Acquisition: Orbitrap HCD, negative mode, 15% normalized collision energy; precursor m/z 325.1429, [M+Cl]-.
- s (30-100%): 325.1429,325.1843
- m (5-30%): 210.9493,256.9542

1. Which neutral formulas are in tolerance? C10H23ClN8 (+0.3 ppm), C14H26O6 (+1.9 ppm), C8H19FN10O (+2.6 ppm), C15H22N4O2 (-2.7 ppm); 6 CHNOPSFCl formulas within 5 ppm
2. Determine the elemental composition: C15H22N4O2
